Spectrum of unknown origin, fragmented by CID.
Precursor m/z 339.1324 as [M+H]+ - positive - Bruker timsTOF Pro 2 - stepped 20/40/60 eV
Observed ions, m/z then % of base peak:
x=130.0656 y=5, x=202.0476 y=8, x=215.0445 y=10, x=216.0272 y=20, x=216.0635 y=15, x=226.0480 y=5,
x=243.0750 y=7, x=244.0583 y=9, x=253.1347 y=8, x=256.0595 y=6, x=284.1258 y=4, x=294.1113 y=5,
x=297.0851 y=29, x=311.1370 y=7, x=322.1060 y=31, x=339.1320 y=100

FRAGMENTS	322.1060 C17H15F3NO2+, 311.1370 C16H18F3N2O+, 297.0851 C14H12F3N2O2+, 244.0583 C11H9F3NO2+, 216.0635 C10H9F3NO+, 216.0272 C9H5F3NO2+, 215.0445 C9H6F3N2O+, 202.0476 C9H7F3NO+
FORMULA	C17H17F3N2O2
GROUPS	amide, nitrile, benzene ring, trifluoromethyl
SMILES	N#CC1(C(=O)N2CCCc3cc(OC(F)(F)F)ccc32)CCCC1
NAME	1-[6-(trifluoromethoxy)-1,2,3,4-tetrahydroquinoline-1-carbonyl]cyclopentane-1-carbonitrile
